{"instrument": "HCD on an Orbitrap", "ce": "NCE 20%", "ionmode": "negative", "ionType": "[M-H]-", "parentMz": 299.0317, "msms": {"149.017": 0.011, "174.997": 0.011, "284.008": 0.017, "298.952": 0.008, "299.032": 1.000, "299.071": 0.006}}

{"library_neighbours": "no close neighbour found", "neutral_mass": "300.0391", "candidate_formulas": "C15H12N2OS2 (-0.4 ppm), C8H13ClF4O5 (+0.7 ppm), C13H14FO3PS (+1.5 ppm), C11H15ClF2O3S (-2.9 ppm), C17H13ClOS (+4.7 ppm); 32 CHNOPSFCl formulas within 5 ppm", "formula": "C15H12N2OS2", "smiles": "CSc1cccc(C(=O)Nc2ccc3scnc3c2)c1"}
